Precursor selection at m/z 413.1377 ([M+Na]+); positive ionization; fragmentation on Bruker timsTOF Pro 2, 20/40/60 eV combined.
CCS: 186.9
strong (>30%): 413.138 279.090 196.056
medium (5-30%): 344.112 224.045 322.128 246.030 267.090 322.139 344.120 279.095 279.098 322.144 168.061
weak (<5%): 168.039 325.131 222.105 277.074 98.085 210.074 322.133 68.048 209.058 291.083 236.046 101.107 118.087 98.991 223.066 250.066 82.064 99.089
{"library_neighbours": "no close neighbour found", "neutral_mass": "390.1474", "formula": "C17H22N6O3S", "groups": "amide; tertiary amine; urea; piperazine; thiazole", "smiles": "O=C(Cc1csc(N2CCCNC2=O)n1)N1CCN(Cc2ccon2)CC1"}
